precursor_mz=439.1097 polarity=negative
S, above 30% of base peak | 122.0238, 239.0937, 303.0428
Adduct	[M+Cl]-
Neutral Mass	404.1406
Candidate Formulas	C23H21ClN4O (-0.2 ppm), C20H24N2O5S (-0.7 ppm), C22H25ClO5 (+3.1 ppm), C22H26Cl2N2O (-4.8 ppm); 82 CHNOPSFCl formulas within 5 ppm
Formula	C20H24N2O5S
Precursor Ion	C20H24ClN2O5S-
Smiles	CCOc1cccc(C(=O)Nc2ccc(S(=O)(=O)NCC3CCCO3)cc2)c1
Instrument	Orbitrap ID-X
Collision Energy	NCE 60%
